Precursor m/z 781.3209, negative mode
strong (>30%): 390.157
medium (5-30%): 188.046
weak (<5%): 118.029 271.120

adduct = [2M-H]-
formula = C21H21N5O3
rdbe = 14
smiles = Cc1[nH]c2ccnn2c(=O)c1CC(=O)N1CCC(Oc2cccc(C#N)c2)CC1
instrument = Bruker timsTOF Pro 2
collision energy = 20/40/60 eV combined
ccs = 262.2
